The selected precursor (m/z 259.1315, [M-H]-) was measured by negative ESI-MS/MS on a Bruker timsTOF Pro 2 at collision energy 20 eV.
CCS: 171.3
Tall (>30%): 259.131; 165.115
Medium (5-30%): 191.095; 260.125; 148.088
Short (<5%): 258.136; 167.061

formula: C12H16N6O
smiles: n1[nH]c(C)nc1C1CCCCN1C(=O)c1cn[nH]c1
